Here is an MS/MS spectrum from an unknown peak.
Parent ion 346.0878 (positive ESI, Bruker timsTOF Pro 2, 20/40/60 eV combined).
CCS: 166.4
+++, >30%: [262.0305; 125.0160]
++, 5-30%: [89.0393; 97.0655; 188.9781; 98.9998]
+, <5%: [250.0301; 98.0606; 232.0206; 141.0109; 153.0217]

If [M+H]+ is correct, the neutral compound is 346.0878 - 1.0073 = 345.0805 Da.
Exam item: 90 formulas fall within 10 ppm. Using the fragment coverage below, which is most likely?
C10H17F2N3O6S -0.3 ppm, 100%
C15H20ClNO4S +1.1 ppm, 99%
C14H20NO5PS +1.6 ppm, 100%
C13H16FN3O5S +3.1 ppm, 100%
C13H19N3O4S2 -3.4 ppm, 100%
C15H20ClNO4S and C13H19N3O4S2 tie on the fragments. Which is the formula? C15H20ClNO4S (+1.1 ppm, RDBE 6).
Fragment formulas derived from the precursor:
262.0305 C10H13ClNO3S+, loss of C5H8O
250.0301 C9H13ClNO3S+, loss of C6H8O
188.9781 C7H6ClO2S+, loss of C8H15NO2
125.0160 C7H6Cl+, loss of C8H15NO4S; chlorobenzyl
97.0655 C6H9O+, loss of C9H12ClNO3S
89.0393 C7H5+, loss of C8H16ClNO4S
Substructures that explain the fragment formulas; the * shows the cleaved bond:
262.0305 *CN(CCO*)S(=O)(=O)c1c(C)cccc1Cl
250.0301 *OCCN(*)S(=O)(=O)c1c(C)cccc1Cl
188.9781 *S(=O)(=O)c1c(C)cccc1Cl
125.0160 *c1c(C)cccc1Cl
Our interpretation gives 4-(2-chloro-6-methylbenzenesulfonyl)-1,8-dioxa-4-azaspiro[5.5]undecane (C15H20ClNO4S): Cc1cccc(Cl)c1S(=O)(=O)N1CCOC2(CCCOC2)C1
